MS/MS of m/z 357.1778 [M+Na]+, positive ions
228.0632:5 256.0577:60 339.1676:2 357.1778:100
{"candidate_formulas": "C13H27ClN6O2 (+0.5 ppm), C18H26N2O4 (-2.0 ppm), C11H23FN8O3 (+2.6 ppm), C18H29ClF2O (+3.2 ppm), C17H29F2O2P (+3.8 ppm); 12 CHNOPSFCl formulas within 5 ppm", "formula": "C18H26N2O4", "class": "Carboxylic acids and derivatives / Amino acids, peptides, and analogues", "smiles": "CCCN(CCC)C(=O)C(CCC(=O)O)NC(=O)c1ccccc1", "name": "proglumide", "instrument": "Orbitrap ID-X", "collision_energy": "merged NCE 20/30/60"}
